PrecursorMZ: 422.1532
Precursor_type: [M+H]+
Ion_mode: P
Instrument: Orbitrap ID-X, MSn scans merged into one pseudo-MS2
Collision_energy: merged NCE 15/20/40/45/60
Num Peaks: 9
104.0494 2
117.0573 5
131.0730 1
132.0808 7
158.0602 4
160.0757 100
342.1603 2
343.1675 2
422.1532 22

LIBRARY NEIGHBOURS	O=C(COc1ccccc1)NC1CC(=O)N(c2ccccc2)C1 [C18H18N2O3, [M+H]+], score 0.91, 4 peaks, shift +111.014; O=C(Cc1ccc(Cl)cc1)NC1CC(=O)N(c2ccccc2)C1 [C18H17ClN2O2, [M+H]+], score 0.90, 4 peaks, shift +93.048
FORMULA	C23H23N3O3S
FRAGMENTS	160.0757 C10H10NO+; 132.0808 C9H10N+; 117.0573 C8H7N+
SMILES	CS(=O)(=O)N1CCCc2cc(C(=O)Nc3ccc(Cc4ccncc4)cc3)ccc21
